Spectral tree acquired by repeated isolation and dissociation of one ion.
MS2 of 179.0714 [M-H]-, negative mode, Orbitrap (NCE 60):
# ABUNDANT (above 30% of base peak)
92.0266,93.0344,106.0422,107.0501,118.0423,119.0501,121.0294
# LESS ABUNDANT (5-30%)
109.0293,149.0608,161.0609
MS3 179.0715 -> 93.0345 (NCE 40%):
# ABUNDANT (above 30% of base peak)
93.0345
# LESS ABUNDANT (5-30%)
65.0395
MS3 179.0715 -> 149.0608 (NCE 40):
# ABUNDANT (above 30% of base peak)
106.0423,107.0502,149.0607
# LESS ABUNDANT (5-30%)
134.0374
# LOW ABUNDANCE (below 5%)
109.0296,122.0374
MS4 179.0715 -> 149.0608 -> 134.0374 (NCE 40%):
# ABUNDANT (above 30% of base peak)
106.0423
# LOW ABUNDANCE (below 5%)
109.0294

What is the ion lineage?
C10H11O3- -(C4H6O2)-> C6H5O-
C10H11O3- -(CH2O)-> C9H9O2- -(CH3)-> C8H6O2-
Formula: C10H12O3
Class: Organooxygen compounds / Carbonyl compounds
Smiles: CC(=O)c1ccc(O)c(CCO)c1
